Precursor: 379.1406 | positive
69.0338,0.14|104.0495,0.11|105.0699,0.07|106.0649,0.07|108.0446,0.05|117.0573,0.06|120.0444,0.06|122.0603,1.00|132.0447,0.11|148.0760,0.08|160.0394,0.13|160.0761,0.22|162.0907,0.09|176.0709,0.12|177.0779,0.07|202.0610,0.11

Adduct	[M+H]+
Neutral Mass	378.1328
Formula	C20H18N4O4
Fragments	176.0709 C10H10NO2+; 160.0761 C10H10NO+; 160.0394 C9H6NO2+; 122.0603 C7H8NO+; 69.0338 C4H5O+
Name	N-[3-(1,3,4-oxadiazol-2-yl)phenyl]-2-[4-(2-oxopyrrolidin-1-yl)phenoxy]acetamide
Smiles	O=C(COc1ccc(N2CCCC2=O)cc1)Nc1cccc(-c2nnco2)c1
Instrument	Bruker timsTOF Pro 2
Collision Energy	60 eV
Ccs	182.0
